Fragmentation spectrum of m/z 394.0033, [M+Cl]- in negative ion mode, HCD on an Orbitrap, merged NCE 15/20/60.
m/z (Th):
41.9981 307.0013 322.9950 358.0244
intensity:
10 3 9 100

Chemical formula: C16H10ClF4NO2
Ion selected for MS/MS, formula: C16H10Cl2F4NO2-
Predicted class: Indolines
Deduced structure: c1c(C(F)(F)F)ccc2c1NC(=O)C2(F)c1cc(Cl)ccc1OC
Best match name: Flindokalner
